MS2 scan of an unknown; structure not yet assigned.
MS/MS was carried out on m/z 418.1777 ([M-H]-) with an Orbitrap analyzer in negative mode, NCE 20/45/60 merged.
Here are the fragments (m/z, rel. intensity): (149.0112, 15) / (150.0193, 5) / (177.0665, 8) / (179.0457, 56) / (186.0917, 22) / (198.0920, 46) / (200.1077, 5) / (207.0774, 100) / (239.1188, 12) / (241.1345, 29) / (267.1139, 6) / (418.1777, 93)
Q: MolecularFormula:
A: C24H25N3O4
Q: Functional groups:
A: amide, tertiary amine, benzene ring, pyridine
Q: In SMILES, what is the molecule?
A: Cc1cc(C)c2[nH]c3c(c(=O)c2c1)CN(CC(=O)Nc1ccc2c(c1)OCCO2)CC3
